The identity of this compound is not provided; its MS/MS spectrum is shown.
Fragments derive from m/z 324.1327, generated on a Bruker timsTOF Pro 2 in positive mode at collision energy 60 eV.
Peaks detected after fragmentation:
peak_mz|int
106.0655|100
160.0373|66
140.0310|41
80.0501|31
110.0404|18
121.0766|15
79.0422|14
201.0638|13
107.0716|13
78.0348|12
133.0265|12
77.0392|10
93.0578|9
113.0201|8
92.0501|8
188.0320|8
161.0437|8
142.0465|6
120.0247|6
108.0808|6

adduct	[M+H]+
formula	C16H16F3N3O
smiles	FC(F)(F)c1ccc(C(=O)N(C)C(C)c2cccnc2)c(C)n1
